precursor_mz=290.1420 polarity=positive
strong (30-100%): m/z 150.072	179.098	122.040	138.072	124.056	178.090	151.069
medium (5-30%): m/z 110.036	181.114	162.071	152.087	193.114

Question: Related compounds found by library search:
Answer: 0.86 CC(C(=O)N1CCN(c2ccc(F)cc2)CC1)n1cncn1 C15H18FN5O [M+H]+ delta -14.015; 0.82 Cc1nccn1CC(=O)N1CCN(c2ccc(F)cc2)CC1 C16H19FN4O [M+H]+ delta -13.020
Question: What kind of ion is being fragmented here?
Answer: [M+H]+
Question: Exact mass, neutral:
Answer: 289.1339
Question: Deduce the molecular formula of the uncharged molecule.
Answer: C14H16FN5O
Question: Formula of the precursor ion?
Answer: C14H17FN5O+
Question: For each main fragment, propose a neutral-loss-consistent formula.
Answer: 179.098 C10H12FN2+, 178.090 C10H11FN2+, 151.069 C8H8FN2+, 150.072 C9H9FN+, 138.072 C8H9FN+, 124.056 C7H7FN+, 122.040 C7H5FN+, 110.036 C4H4N3O+
Question: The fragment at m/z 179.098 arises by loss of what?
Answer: C4H5N3O
Question: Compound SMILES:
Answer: O=C(Cn1cncn1)N1CCN(c2ccccc2F)CC1
Question: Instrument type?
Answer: Bruker timsTOF Pro 2
Question: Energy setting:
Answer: 40 eV
Question: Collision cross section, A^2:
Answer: 174.9
